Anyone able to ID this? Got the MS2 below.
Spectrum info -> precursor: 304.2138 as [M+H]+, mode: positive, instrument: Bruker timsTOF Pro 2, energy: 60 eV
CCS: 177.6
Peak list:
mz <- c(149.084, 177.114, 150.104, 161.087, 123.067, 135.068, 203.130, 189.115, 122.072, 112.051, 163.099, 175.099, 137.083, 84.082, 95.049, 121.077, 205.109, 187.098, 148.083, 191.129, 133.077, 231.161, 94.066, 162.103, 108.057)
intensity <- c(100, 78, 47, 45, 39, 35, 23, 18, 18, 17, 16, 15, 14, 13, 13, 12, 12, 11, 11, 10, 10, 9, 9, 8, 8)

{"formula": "C16H25N5O", "smiles": "CN(C)C(=O)C1CCCN(c2cc(NCC3CC3)ncn2)C1"}
